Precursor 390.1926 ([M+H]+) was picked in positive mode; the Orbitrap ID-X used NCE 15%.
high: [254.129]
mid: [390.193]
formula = C22H23N5O2
smiles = O=C(c1cnc2ccccc2n1)N1CCC(COc2ccc(C3CC3)nn2)CC1
